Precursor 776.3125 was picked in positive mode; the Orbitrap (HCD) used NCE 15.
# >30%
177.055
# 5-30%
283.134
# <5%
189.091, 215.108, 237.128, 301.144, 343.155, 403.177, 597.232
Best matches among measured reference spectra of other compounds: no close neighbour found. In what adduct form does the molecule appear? [M+NH4]+. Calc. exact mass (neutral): 758.2786. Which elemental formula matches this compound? C38H46O16. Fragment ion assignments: 301.144 C18H21O4+, 283.134 C18H19O3+, 177.055 C10H9O3+. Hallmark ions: 177.055 = feruloyl acylium. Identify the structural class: Organic oxygen compounds > Organooxygen compounds > Carbohydrates and carbohydrate conjugates. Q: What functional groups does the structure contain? ester, lactone, alcohol, methoxy, glycoside, benzene ring, furan. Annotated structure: COc1cc(C=CC(=O)OC2CC(OC(C)=O)C(OC(C)=O)C3C2CCC2C(=O)OC(c4ccoc4)CC23C)ccc1OC1OC(CO)C(O)C(O)C1O.
